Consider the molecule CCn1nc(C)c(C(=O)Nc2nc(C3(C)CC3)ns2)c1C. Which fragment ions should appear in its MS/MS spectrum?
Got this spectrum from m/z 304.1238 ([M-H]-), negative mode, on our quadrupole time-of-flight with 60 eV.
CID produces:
#mz;Rel. Int.;ion
95.062;999;C5H7N2-
119.049;48;
120.059;27;
123.093;309;C7H11N2-
132.057;27;C7H6N3-
144.043;67;
145.051;66;
162.056;44;
163.063;351;
175.061;53;
175.066;29;
191.094;360;
